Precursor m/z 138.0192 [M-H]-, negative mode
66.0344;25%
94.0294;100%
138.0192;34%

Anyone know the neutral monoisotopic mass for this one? 139.0269. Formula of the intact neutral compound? C6H5NO3. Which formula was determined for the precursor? C6H4NO3-. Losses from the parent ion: CO2 (carbon dioxide) to 94.0294. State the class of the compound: Pyridinecarboxylic acids and derivatives. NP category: Amino acids and Peptides; Small peptides; Aminoacids. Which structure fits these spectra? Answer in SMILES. O=C(O)c1ncccc1O. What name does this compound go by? 3-HYDROXYPICOLINIC ACID. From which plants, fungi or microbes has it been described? Streptomyces virginiae, Aloe africana. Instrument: Orbitrap ID-X. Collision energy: merged NCE 20/30/60.
